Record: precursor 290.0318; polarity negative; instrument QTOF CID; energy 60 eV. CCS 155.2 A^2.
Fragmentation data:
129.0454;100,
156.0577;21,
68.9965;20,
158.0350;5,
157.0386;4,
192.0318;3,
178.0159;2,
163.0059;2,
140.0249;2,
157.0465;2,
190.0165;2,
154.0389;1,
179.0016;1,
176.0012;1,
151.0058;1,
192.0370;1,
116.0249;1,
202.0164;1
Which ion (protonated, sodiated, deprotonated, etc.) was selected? [M-H]-
What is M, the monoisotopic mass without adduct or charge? 291.0386
What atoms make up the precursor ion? C11H8ClF3N3O-
Fragment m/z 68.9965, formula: CF3-
Which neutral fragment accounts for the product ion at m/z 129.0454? C3H3ClF3NO
Q: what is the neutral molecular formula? C11H9ClF3N3O
Output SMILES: OC(CNc1ccc2cc(Cl)cnc2n1)C(F)(F)F
